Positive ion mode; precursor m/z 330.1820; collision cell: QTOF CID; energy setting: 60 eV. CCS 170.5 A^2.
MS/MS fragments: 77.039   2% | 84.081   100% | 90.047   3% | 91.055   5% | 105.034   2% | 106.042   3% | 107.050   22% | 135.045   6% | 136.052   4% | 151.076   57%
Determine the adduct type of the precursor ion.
[M+H]+
Suggest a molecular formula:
C18H23N3O3
Proposed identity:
2-(3,4-dimethoxyphenyl)-1-[3-(1H-imidazol-1-yl)piperidin-1-yl]ethan-1-one
Any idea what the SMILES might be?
COc1ccc(CC(=O)N2CCCC(n3ccnc3)C2)cc1OC
